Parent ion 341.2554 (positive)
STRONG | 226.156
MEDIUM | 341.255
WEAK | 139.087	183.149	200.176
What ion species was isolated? [M+H]+. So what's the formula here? C17H32N4O3. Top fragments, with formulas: 226.156 C11H20N3O2+, 200.176 C10H22N3O+, 139.087 C7H11N2O+. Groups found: amide; tertiary amine; urea; piperidine. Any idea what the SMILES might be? CCCNC(=O)CN1CCC(NC(=O)NC2CCOC(C)C2)CC1. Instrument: Bruker timsTOF Pro 2. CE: 20 eV. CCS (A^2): 193.4.
